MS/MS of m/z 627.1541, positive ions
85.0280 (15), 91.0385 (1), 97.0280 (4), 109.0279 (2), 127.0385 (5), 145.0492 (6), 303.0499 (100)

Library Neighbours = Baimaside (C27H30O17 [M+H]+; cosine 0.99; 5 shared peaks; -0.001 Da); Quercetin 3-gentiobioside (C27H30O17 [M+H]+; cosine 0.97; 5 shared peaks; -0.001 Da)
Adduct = [M+H]+
Formula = C27H30O17
Class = Flavonoids / Flavonoid glycosides
Np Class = Shikimates and Phenylpropanoids > Flavonoids > Flavonols
Smiles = O=c1c(OC2OC(CO)C(OC3OC(CO)C(O)C(O)C3O)C(O)C2O)c(-c2ccc(O)c(O)c2)oc2cc(O)cc(O)c12
Instrument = Orbitrap ID-X
Collision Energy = NCE 30%
